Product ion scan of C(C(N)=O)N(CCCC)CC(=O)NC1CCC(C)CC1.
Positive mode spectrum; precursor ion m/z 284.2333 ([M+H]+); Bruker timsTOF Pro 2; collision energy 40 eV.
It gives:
86.096:100[C5H12N+] 97.101:24[C7H13+] 100.112:15[C6H14N+] 101.071:56[C4H9N2O+] 126.128:99[C8H16N+] 143.118:40[C7H15N2O+] 197.165:18[C11H21N2O+] 239.213:11[C14H27N2O+]
CCS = 178.9
